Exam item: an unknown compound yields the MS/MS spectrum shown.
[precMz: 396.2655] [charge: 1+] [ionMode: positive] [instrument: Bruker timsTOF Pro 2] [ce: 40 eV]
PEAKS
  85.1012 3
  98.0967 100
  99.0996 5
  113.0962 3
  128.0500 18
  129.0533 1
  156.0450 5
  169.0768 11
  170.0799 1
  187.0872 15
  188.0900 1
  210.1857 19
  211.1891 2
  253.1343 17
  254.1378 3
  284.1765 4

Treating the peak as [M+H]+ leaves a neutral of 396.2655 - 1.0073 = 395.2582 Da.
Note: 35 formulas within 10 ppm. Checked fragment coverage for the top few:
C15H35FN7O2P +2.1 ppm, 76%
C24H33N3O2 +2.4 ppm, 94%
C14H31F2N9O2 +3.4 ppm, 71%
C17H30FN9O +6.3 ppm, 76%
best_formula=C24H33N3O2 ppm_error=+2.4 rdbe=10
Taking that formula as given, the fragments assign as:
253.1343 C16H17N2O+, loss of C8H17NO
210.1857 C13H24NO+, loss of C11H10N2O
187.0872 C11H11N2O+, loss of C13H23NO
128.0500 C9H6N+, loss of C15H28N2O2
98.0967 C6H12N+, loss of C18H22N2O2
So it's CCC(CC)CC(=O)N1CCCC(N(C)C(=O)c2nccc3ccccc23)CC1, which fits C24H33N3O2.
